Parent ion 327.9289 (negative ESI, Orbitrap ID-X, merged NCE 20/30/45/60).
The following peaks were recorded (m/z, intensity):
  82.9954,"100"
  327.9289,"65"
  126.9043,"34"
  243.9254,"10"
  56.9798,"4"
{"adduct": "[M-H]-", "neutral_mass": "328.9371", "precursor_ion": "C11H7INOS-", "formula": "C11H8INOS", "smiles": "O=C(Nc1ccc(I)cc1)c1cccs1"}
